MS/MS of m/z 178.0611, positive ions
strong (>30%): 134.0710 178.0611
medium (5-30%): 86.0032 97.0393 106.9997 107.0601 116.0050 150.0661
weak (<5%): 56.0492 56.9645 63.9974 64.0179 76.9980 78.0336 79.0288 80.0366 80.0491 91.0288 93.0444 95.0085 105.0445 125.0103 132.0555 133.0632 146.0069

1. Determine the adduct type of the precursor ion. [M+H]+
2. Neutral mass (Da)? 177.0538
3. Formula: C8H7N3O2
4. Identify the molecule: 2-methylimidazo[1,2-a]pyrimidine-3-carboxylic acid
5. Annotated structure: Cc1nc2ncccn2c1C(=O)O
6. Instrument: Orbitrap ID-X
7. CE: stepped or merged NCE 20/45/60
